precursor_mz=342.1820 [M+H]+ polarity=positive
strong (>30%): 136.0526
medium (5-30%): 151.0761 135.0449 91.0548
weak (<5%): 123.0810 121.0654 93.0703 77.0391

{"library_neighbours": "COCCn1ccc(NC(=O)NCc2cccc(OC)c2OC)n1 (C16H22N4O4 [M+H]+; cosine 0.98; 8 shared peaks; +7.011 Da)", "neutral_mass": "341.1739", "candidate_formulas": "C12H29ClN5O2P (0.0 ppm), C19H23N3O3 (+2.3 ppm), C15H29ClFNO4 (-6.4 ppm), C12H20FN9O2 (+6.8 ppm), C12H28FN5OS2 (+8.2 ppm); 41 CHNOPSFCl formulas within 10 ppm", "formula": "C19H23N3O3", "fragments": "151.0761 C9H11O2+, 135.0449 C8H7O2+, 91.0548 C7H7+", "smiles": "COc1cccc(Cn2nccc2NC(=O)CC2C=CCC2)c1OC", "name": "2-(cyclopent-2-en-1-yl)-N-{1-[(2,3-dimethoxyphenyl)methyl]-1H-pyrazol-5-yl}acetamide", "instrument": "Bruker timsTOF Pro 2", "collision_energy": "40 eV", "ccs": "184.7"}
